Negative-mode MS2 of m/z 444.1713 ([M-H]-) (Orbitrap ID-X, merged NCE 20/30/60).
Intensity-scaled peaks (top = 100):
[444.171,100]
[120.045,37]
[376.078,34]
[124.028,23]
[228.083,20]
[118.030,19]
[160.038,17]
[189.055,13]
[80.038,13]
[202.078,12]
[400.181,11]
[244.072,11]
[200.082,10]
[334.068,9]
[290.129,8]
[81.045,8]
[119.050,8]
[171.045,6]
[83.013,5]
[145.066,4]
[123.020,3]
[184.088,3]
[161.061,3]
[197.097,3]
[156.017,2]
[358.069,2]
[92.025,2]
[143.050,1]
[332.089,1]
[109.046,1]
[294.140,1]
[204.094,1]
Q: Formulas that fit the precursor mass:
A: C19H21F2N9O2 (-0.1 ppm), C16H30F2N3O7P (-0.8 ppm), C26H24FN3O3 (-3.6 ppm), C18H33F2NO5S2 (+3.9 ppm), C19H29F5NO3P (-4.4 ppm); 86 CHNOPSFCl formulas within 5 ppm
Q: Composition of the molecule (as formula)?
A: C26H24FN3O3
Q: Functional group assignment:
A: carboxylic acid; tertiary amine; benzene ring; imidazole; aryl fluoride
Q: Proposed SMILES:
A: O=C(O)c1cnc(CN(Cc2ccc(F)cc2)Cc2ccc(OCc3ccccc3)cc2)[nH]1
